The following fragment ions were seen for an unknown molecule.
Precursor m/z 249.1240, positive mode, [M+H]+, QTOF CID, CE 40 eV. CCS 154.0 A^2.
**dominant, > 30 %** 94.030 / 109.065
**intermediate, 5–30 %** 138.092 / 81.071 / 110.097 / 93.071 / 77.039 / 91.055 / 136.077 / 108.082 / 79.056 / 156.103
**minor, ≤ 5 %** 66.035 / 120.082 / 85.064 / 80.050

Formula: C13H16N2O3
Smiles: O=C(O)C1CC12CCN(C(=O)c1ccc[nH]1)CC2
